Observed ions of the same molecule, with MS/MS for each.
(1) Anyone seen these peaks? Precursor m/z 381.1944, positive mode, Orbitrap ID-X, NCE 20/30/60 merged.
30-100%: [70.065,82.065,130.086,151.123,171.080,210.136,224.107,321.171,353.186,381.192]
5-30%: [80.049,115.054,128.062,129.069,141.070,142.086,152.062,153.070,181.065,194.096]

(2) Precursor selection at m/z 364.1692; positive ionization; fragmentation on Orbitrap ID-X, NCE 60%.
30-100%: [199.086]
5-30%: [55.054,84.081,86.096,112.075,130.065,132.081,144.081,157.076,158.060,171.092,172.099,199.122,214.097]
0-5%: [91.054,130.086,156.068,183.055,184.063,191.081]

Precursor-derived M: 363.1606 from 381.1944 as [M+NH4]+, 363.1619 from 364.1692 as [M+H]+.
{"formula": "C18H25N3O3S", "fragments": "from the [M+NH4]+ precursor, 82.065 C5H8N+", "smiles": "Cc1ccccc1-n1ncc(C(=O)N(C)CC(C)(C)S(C)(=O)=O)c1C"}
